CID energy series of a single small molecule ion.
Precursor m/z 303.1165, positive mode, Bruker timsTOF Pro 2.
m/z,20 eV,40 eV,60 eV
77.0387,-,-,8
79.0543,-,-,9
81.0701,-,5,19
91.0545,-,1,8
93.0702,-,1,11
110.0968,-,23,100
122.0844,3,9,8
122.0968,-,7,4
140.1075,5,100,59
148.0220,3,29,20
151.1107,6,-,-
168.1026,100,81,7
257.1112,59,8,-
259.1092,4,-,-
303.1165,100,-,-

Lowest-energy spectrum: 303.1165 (C16H19N2O2S+) on top. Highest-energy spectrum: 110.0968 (C7H12N+) on top.
Adduct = [M+H]+
Fragments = 257.1112 C15H17N2S+, 168.1026 C9H14NO2+, 148.0220 C8H6NS+, 140.1075 C8H14NO+, 110.0968 C7H12N+, 93.0702 C7H9+, 81.0701 C6H9+
Formula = C16H18N2O2S
Smiles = c1cccc2sc(CN3CC4CCCC4C3C(=O)O)nc12
